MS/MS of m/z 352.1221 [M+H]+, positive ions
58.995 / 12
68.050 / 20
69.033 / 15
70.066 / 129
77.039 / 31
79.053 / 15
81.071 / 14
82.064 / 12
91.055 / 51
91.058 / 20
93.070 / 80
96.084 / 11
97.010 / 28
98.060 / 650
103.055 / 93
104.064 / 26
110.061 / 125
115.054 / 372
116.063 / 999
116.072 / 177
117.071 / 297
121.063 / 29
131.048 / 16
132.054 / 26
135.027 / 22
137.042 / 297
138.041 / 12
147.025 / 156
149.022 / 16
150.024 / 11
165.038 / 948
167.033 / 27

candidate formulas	C17H21NO5S (+2.2 ppm), C8H20F3N7OS2 (+7.2 ppm), C10H21F4N5S2 (-7.5 ppm); 79 CHNOPSFCl formulas within 10 ppm
formula	C17H21NO5S
diagnostic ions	91.055 = benzyl/tropylium, 70.066 = pyrrolinium (proline/pyrrolidine immonium)
rdbe	8
smiles	O=C(O)C1CCN(C(=O)CCS(=O)(=O)c2ccc3c(c2)CCC3)C1
name	1-[3-(2,3-dihydro-1H-indene-5-sulfonyl)propanoyl]pyrrolidine-3-carboxylic acid
instrument	Bruker timsTOF Pro 2
collision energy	60 eV
ccs	185.8
